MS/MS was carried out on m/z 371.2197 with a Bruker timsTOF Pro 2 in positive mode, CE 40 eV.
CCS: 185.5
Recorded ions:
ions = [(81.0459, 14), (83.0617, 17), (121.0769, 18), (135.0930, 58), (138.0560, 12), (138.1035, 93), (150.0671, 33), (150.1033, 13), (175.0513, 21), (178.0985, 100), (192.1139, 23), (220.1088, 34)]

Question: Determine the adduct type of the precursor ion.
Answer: [M+H]+
Question: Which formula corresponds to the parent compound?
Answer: C19H26N6O2
Question: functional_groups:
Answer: amide; lactam; piperidine; imidazole; pyrazole
Question: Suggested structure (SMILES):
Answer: CCN1C(=O)CC(C(=O)N2CCC(c3cn[nH]c3)CC2)C1c1nccn1C
